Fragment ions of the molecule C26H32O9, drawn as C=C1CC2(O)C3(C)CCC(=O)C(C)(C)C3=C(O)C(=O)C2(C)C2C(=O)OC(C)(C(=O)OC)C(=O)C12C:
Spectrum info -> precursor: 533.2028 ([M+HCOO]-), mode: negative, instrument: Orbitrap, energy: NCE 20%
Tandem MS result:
#1 193.087 = 13
#2 207.103 = 6
#3 235.097 = 5
#4 245.081 = 7
#5 264.064 = 10
#6 277.107 = 17
#7 279.086 = 100
#8 385.164 = 34
#9 411.179 = 15
#10 427.175 = 29
#11 455.170 = 75
#12 487.196 = 61
